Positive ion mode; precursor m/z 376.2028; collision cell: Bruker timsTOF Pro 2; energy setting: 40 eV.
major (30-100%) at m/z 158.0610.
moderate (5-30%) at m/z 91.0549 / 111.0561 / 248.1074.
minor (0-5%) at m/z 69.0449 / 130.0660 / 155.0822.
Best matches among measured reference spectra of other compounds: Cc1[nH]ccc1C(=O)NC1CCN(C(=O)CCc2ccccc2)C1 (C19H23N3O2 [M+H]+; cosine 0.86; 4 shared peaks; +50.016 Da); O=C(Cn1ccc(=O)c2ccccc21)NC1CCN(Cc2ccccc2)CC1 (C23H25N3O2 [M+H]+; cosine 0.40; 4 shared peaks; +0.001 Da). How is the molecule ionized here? [M+H]+. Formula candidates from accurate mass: C23H25N3O2 (+2.3 ppm), C14H32Cl2FN5O (-3.4 ppm), C18H25F4N3O (+5.7 ppm), C17H30ClN3O4 (+8.1 ppm), C15H32F3N3S2 (-9.2 ppm); 60 CHNOPSFCl formulas within 10 ppm. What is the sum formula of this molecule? C23H25N3O2. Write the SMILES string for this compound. Cn1cc(C(=O)N2CC3OCCN(Cc4ccccc4)C3C2)c2ccccc21.
